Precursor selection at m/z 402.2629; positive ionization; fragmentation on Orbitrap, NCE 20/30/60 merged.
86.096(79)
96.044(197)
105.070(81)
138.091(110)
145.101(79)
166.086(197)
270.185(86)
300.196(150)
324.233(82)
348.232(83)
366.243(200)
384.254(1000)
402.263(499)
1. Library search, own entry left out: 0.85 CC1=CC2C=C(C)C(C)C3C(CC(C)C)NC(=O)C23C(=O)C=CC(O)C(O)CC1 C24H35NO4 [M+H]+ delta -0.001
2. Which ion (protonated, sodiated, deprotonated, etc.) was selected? [M+H]+
3. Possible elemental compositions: C24H35NO4 (-2.5 ppm), C17H35N7O2S (-4.2 ppm), C19H38F3NO2S (-4.8 ppm); 17 CHNOPSFCl formulas within 5 ppm
4. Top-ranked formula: C24H35NO4
5. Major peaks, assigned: 384.254 C24H34NO3+; 366.243 C24H32NO2+; 348.232 C24H30NO+; 300.196 C19H26NO2+; 270.185 C18H24NO+; 166.086 C9H12NO2+; 138.091 C8H12NO+; 96.044 C5H6NO+
6. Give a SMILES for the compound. CC(C)CC1NC(=O)C23C(=O)CC4C(C5OC4(C)CCC5O)C2C=C(C)C(C)C13
